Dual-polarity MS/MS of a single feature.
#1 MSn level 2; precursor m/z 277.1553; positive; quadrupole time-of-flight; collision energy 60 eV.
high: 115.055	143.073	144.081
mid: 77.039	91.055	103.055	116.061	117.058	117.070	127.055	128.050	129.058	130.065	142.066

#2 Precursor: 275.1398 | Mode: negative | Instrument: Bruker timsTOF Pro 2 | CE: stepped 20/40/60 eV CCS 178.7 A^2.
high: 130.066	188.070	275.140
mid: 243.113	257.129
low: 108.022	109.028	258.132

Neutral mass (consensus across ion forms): 276.1480 from 277.1553 as [M+H]+; 276.1471 from 275.1398 as [M-H]-
Q: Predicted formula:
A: C15H20N2O3
Q: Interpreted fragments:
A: from the [M+H]+ precursor, 144.081 C10H10N+, 143.073 C10H9N+, 128.050 C9H6N+, 127.055 C10H7+, 115.055 C9H7+
Q: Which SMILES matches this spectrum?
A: Cc1cn(CC(=O)NC(C)(CO)CO)c2ccccc12
Q: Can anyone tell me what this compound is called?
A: N-(1,3-dihydroxy-2-methylpropan-2-yl)-2-(3-methyl-1H-indol-1-yl)acetamide
